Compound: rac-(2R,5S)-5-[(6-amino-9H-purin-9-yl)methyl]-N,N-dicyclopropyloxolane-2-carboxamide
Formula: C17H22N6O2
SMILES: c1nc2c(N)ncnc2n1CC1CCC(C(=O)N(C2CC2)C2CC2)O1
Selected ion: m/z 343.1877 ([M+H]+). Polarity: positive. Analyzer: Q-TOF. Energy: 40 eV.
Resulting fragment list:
Major: m/z 136.0622 [C5H6N5+], 208.1336 [C12H18NO2+], 218.1039 [C10H12N5O+]
Moderate: m/z 83.0495 [C5H7O+], 98.0969 [C6H12N+], 148.0620 [C6H6N5+], 174.0778 [C8H8N5+], 190.1090 [C9H12N5+]
Ion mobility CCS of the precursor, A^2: 183.7
